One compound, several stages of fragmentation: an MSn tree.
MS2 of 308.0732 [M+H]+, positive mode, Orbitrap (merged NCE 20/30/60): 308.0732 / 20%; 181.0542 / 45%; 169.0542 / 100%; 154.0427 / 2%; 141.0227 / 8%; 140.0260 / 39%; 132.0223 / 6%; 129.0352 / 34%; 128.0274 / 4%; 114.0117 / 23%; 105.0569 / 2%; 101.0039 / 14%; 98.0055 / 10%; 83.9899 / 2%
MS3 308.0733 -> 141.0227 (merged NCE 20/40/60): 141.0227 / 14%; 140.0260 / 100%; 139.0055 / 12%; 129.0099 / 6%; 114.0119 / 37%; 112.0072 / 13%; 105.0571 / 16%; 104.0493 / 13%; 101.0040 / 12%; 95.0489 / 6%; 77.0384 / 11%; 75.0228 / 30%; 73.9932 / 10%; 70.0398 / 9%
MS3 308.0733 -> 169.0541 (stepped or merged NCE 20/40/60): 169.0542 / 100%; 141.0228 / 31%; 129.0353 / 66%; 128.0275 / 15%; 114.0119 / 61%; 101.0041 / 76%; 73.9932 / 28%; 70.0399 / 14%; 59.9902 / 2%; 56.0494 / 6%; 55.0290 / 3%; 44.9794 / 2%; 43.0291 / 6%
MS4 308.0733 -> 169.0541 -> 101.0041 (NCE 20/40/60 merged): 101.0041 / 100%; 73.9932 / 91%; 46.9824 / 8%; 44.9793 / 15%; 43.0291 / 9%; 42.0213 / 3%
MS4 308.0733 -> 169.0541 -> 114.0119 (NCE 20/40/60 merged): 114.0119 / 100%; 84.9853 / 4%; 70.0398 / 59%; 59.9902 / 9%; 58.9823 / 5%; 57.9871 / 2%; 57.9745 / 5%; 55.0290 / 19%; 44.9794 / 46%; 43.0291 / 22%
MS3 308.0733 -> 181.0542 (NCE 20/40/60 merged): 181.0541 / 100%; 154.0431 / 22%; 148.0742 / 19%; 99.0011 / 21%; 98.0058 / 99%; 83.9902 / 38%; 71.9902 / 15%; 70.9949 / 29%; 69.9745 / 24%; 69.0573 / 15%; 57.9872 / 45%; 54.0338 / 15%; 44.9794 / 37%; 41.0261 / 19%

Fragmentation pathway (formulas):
C13H15ClN5S+ -(C9H10ClN)-> C4H5N4S+
C13H15ClN5S+ -(C7H6ClN)-> C6H9N4S+ -(C3H5N)-> C3H4N3S+
C13H15ClN5S+ -(C6H6ClN)-> C7H9N4S+
Question: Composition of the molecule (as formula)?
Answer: C13H14ClN5S
Question: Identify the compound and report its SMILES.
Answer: CCn1c(CNc2ccc(Cl)cc2)nnc1SCC#N
